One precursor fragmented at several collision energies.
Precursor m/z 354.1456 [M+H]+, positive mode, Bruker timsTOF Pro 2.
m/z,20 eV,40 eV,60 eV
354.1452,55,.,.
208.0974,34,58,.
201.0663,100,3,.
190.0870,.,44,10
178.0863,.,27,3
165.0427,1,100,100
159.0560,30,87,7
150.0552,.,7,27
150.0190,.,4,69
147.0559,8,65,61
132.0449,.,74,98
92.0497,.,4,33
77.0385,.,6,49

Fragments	208.0974 C11H14NO3+; 201.0663 C11H9N2O2+; 190.0870 C11H12NO2+; 178.0863 C10H12NO2+; 159.0560 C9H7N2O+; 150.0552 C8H8NO2+; 147.0559 C8H7N2O+; 132.0449 C8H6NO+
Formula	C19H19N3O4
Smiles	COc1ccc(OC)c(NC(=O)CCn2ncc(=O)c3ccccc32)c1
